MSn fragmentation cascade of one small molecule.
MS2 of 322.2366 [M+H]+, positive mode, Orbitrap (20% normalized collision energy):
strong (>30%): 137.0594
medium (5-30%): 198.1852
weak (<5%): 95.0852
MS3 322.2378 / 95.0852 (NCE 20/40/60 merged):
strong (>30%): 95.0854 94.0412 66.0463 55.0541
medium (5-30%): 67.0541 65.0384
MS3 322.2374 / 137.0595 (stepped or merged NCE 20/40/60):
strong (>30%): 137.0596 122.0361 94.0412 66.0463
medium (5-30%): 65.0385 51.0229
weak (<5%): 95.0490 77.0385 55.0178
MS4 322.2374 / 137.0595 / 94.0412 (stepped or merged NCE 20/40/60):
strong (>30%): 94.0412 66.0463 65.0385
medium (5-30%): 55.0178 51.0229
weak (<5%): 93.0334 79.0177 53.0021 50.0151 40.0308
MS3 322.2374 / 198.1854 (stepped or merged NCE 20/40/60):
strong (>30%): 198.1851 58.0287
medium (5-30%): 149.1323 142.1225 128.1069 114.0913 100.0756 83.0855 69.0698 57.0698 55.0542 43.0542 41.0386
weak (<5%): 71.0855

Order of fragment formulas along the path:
C19H32NO3+, minus C12H21NO3 gives C7H11+
C19H32NO3+, minus C11H23NO gives C8H9O2+, minus C2H3O gives C6H6O+
C19H32NO3+, minus C7H8O2 gives C12H24NO+
FORMULA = C19H31NO3
NAME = homodihydrocapsaicin
SMILES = COc1cc(CNC(=O)CCCCCCCC(C)C)ccc1O
